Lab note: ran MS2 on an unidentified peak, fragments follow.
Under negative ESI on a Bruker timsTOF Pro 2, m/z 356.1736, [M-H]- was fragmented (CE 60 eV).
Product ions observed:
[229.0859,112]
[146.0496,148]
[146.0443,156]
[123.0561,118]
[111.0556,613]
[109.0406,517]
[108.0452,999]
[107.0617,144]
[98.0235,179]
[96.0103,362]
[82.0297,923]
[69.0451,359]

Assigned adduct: [M-H]-. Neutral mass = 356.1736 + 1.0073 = 357.1809 Da.
There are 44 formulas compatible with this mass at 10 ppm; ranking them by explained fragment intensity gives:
C18H23N5O3 +2.2 ppm, 100%
C12H24N9O2P +5.1 ppm, 100%
C13H23F4N5O2 +5.8 ppm, 100%
C15H24FN5O4 -1.0 ppm, 98%
Candidate C18H23N5O3 preferred (+2.2 ppm, RDBE 10); candidates such as C12H24N9O2P achieve the same coverage only with more heteroatom kinds.
Fragment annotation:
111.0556 C5H7N2O-, loss of C13H15N3O2
109.0406 C5H5N2O-, loss of C13H17N3O2
108.0452 C6H6NO-, loss of C12H16N4O2
96.0103 C4H2NO2-, loss of C14H20N4O
82.0297 C4H4NO-, loss of C14H18N4O2
Q: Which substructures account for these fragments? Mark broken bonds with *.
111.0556 *NCc1cnc(C)o1
109.0406 *NCc1cnc(C)o1
82.0297 *c1cnc(C)o1
Correct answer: Cc1ncc(CNC(=O)C2CC(=O)N(C3CC3)C2c2cnn(C)c2C)o1 with formula C18H23N5O3
